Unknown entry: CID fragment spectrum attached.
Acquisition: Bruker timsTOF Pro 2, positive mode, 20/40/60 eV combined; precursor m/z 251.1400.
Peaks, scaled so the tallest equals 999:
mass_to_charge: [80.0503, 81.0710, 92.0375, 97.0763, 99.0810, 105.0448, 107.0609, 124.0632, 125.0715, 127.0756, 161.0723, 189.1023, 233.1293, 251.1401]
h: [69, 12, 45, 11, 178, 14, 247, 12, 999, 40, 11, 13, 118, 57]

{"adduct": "[M+H]+", "neutral_mass": "250.1317", "precursor_ion": "C13H19N2O3+", "fragments": "125.0715 C6H9N2O+, 107.0609 C6H7N2+, 99.0810 C6H11O+", "formula": "C13H18N2O3", "rdbe": "6", "smiles": "Cc1ccc(NC(=O)C2CCCOC2C)c(O)n1"}
